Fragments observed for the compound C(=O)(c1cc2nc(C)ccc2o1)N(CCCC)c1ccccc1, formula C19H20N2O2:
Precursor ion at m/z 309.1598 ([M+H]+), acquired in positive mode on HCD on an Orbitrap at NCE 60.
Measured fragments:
(134.0601, 100) C8H8NO+
(133.0523, 30) C8H7NO+
(104.0494, 22) C7H6N+
(106.0651, 18) C7H8N+
(253.0975, 14) C15H13N2O2+
(224.0948, 12) C14H12N2O+
(105.0573, 11) C7H7N+
(79.0541, 11) C6H7+
(124.0757, 7)
(160.0394, 6) C9H6NO2+
(162.0552, 6) C9H8NO2+
(223.0869, 5) C14H11N2O+
(225.1027, 5) C14H13N2O+
(57.0698, 5) C4H9+
(122.0601, 4) C7H8NO+
(235.0870, 4) C15H11N2O+
(148.1122, 4) C10H14N+
(147.0680, 3) C9H9NO+
(195.0920, 3) C13H11N2+
(207.0920, 3) C14H11N2+
